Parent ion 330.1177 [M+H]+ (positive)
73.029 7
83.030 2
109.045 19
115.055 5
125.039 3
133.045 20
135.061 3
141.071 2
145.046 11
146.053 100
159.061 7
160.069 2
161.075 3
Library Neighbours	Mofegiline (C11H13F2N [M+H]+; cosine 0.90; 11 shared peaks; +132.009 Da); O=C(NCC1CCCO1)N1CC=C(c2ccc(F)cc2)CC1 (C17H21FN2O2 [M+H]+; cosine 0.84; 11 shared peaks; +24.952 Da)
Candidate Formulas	C14H18F2N3O2P (-0.1 ppm), C15H20FNO4S (+2.2 ppm), C17H22Cl2FN (-2.8 ppm), C15H23NO3S2 (-4.6 ppm), C10H18F3N5O2S (-8.8 ppm); 55 CHNOPSFCl formulas within 10 ppm
Formula	C15H20FNO4S
Smiles	CS(=O)(=O)CCC(=O)NCC1CCOC1c1ccc(F)cc1
Name	N-{[(2R,3S)-2-(4-fluorophenyl)oxolan-3-yl]methyl}-3-methanesulfonylpropanamide
Instrument	Bruker timsTOF Pro 2
Collision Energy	60 eV
Ccs	174.5
